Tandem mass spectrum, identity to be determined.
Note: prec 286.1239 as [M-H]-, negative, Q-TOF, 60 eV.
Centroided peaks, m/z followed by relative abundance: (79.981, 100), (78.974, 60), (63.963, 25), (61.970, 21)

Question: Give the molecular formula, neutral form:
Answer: C12H21N3O3S
Question: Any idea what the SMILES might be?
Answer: CCn1c(C)cc(C(=O)NCC(C)S(N)(=O)=O)c1C
Question: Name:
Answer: 1-ethyl-2,5-dimethyl-N-(2-sulfamoylpropyl)-1H-pyrrole-3-carboxamide
